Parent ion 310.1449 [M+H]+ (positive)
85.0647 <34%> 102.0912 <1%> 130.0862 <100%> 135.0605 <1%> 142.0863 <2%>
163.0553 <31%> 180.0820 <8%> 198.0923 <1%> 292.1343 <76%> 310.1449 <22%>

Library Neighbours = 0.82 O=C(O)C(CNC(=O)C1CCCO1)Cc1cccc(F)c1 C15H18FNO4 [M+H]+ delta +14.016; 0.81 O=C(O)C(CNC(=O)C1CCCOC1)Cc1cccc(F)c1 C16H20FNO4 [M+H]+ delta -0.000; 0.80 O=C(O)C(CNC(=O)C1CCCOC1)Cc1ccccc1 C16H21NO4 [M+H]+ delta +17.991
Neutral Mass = 309.1376
Candidate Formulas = C16H20FNO4 (0.0 ppm), C14H22F3NOS (+0.7 ppm), C10H21FN5O3P (+3.3 ppm), C10H24N5O2PS (-3.9 ppm), C17H21F2NS (+4.4 ppm); 17 CHNOPSFCl formulas within 5 ppm
Formula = C16H20FNO4
Fragments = 292.1343 C16H19FNO3+, 180.0820 C10H11FNO+, 163.0553 C10H8FO+, 130.0862 C6H12NO2+, 85.0647 C5H9O+
Smiles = O=C(O)C(CNC(=O)C1CCCCO1)Cc1cccc(F)c1
Instrument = Orbitrap ID-X
Collision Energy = 15% (normalized)
